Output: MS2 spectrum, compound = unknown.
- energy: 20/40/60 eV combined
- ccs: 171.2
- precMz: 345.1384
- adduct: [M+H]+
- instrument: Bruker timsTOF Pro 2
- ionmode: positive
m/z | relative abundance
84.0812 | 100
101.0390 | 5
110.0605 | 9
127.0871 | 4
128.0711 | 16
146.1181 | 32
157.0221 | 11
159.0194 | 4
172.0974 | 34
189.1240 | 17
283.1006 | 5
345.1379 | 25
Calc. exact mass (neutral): 344.1303. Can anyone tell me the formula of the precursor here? C16H23ClFN2O3+. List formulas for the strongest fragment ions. 189.1240 C8H17N2O3+, 172.0974 C8H14NO3+, 146.1181 C7H16NO2+, 128.0711 C6H10NO2+, 84.0812 C5H10N+. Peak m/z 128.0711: C6H10NO2+. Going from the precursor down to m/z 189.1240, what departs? C8H6ClF. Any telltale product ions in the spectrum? 84.0812 = tetrahydropyridinium (piperidine type). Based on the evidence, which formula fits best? C16H22ClFN2O3. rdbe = 6. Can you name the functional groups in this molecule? alcohol, urea, benzene ring, piperidine, aryl fluoride, aryl chloride. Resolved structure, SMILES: CC(NC(=O)N1CCCC(OCCO)C1)c1c(F)cccc1Cl.
